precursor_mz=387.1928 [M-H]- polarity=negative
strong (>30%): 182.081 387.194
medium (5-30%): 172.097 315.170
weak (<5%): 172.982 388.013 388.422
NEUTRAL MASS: 388.1998
FORMULA: C21H28N2O5
PRECURSOR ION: C21H27N2O5-
FRAGMENTS: 315.170 C18H23N2O3-; 182.081 C9H12NO3-; 172.097 C8H14NO3-
RDBE: 9
SMILES: Cc1cccc(N2CC(C(=O)N(CCC(=O)O)C3CCOCC3)CC2=O)c1C
INSTRUMENT: Bruker timsTOF Pro 2
COLLISION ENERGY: 20 eV
CCS: 211.2
